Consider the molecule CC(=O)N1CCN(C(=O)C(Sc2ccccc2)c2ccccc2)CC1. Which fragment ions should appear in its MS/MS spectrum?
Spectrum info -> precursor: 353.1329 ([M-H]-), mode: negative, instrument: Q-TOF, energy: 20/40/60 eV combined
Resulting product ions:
Abundant (over 30%):
199.059, 353.133
Less abundant (5 to 30%):
109.014, 127.088
Low abundance (up to 5%):
225.039
